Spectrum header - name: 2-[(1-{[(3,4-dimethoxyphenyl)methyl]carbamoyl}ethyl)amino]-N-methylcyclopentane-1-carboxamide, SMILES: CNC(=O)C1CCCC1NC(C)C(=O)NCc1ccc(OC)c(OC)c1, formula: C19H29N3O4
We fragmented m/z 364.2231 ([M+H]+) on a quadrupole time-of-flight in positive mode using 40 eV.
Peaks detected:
79.055 / 3 <C6H7+>, 91.055 / 3 <C7H7+>, 95.050 / 2 <C6H7O+>, 97.062 / 2, 126.093 / 6 <C7H12NO+>,
135.043 / 2 <C8H7O2+>, 138.092 / 12 <C8H12NO+>, 151.076 / 100 <C9H11O2+>, 169.133 / 11 <C9H17N2O+>
